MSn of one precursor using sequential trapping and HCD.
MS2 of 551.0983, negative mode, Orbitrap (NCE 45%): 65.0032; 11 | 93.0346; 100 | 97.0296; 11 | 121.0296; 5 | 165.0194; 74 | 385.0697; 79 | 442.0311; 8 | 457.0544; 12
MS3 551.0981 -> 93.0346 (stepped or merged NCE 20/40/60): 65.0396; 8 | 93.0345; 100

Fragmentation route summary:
C31H19O10- -(C25H14O9)-> C6H5O-
adduct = [M-H]-
formula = C31H20O10
class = Flavonoids / Biflavonoids and polyflavonoids
smiles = COc1cc(O)c2c(=O)c(-c3c(O)cc(O)c4c(=O)cc(-c5ccc(O)cc5)oc34)c(-c3ccc(O)cc3)oc2c1
name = 3-[5,7-dihydroxy-2-(4-hydroxyphenyl)-4-oxochromen-8-yl]-5-hydroxy-2-(4-hydroxyphenyl)-7-methoxychromen-4-one
